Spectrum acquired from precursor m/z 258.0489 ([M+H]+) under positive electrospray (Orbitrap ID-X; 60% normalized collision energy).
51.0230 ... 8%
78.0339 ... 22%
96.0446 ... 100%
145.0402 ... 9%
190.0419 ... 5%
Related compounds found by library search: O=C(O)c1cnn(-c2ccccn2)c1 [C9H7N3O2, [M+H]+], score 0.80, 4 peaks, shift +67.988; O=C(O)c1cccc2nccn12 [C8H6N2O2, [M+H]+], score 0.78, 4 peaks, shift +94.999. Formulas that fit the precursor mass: C10H6F3N3O2 (+1.6 ppm), C13H8FN3S (-2.6 ppm), C5H7ClF3N7 (+4.9 ppm); 16 CHNOPSFCl formulas within 5 ppm. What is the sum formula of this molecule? C10H6F3N3O2. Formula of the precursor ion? C10H7F3N3O2+. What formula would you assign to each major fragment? 78.0339 C5H4N+. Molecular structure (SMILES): O=C(O)c1cnn(-c2ccccn2)c1C(F)(F)F. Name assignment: 1-(pyridin-2-yl)-5-(trifluoromethyl)-1H-pyrazole-4-carboxylic acid.
